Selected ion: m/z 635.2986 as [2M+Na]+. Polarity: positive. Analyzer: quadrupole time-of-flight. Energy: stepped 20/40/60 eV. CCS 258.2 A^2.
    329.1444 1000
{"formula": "C17H20F2N2O"}
